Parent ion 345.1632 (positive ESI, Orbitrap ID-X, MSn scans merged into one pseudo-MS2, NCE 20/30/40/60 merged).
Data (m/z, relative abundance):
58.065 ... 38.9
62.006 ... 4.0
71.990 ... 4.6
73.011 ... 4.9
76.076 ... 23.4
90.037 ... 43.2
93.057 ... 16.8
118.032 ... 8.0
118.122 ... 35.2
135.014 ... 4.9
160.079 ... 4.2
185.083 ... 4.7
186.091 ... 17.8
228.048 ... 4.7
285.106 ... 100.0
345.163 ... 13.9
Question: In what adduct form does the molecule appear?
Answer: [M+H]+
Question: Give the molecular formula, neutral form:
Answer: C19H24N2O2S
Question: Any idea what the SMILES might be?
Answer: CC(C)OCCCNC(=S)Nc1ccc(Oc2ccccc2)cc1
